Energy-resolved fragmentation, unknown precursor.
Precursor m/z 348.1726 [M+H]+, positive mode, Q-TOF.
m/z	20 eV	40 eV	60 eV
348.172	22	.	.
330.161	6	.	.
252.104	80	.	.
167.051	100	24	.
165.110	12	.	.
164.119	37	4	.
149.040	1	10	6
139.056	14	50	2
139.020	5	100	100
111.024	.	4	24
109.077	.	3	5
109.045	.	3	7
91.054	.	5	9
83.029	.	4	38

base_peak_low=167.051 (C9H8FO2+); base_peak_high=139.020 (C7H4FO2+)
1. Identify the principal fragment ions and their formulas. 252.104 C13H15FNO3+, 167.051 C9H8FO2+, 139.056 C8H8FO+, 139.020 C7H4FO2+, 111.024 C6H4FO+, 83.029 C5H4F+
2. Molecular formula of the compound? C18H22FN3O3
3. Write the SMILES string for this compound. CCOc1c(F)cccc1C(=O)NC1CCOC1c1cnn(C)c1C
